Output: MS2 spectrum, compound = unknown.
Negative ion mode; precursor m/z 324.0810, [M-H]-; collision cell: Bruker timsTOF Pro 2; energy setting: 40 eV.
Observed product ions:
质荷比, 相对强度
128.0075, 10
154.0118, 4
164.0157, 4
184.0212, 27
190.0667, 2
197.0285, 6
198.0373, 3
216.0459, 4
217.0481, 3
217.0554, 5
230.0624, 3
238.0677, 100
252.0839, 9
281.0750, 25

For [M-H]- the neutral molecule weighs 324.0810 + 1.0073 = 325.0883.
formula_candidates=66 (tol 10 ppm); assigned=C14H13F2N3O4; error=+2.7 ppm; rdbe=9
Proposed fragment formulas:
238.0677 C12H10F2NO2-, loss of C2H2N2O2
184.0212 C8H4F2NO2-, loss of C6H8N2O2
164.0157 C8H3FNO2-, loss of C6H9FN2O2
154.0118 C7H2F2NO-, loss of C7H10N2O3
Everything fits O=C(c1ccc(F)c(O)c1F)N1CCC(c2n[nH]c(=O)o2)CC1, a C14H13F2N3O4 molecule.
